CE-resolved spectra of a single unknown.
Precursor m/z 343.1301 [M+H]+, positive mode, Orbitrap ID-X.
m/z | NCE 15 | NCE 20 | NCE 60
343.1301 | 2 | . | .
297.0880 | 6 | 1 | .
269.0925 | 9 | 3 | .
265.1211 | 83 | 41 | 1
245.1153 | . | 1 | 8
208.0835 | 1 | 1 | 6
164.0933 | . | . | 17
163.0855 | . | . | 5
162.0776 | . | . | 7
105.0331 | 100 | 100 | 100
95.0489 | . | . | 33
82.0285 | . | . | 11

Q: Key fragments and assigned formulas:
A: 105.0331 C7H5O+, 82.0285 C4H4NO+
Q: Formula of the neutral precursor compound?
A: C18H18N2O5
Q: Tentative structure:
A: CCOC(=O)C(Cc1ccc([N+](=O)[O-])cc1)NC(=O)c1ccccc1
